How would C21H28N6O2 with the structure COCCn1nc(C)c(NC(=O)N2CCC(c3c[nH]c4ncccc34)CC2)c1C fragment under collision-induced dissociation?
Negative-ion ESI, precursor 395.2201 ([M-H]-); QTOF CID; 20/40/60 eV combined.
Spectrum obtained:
143.0628:10 156.0688:5 200.1201:100 395.2201:47
CCS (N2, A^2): 194.8
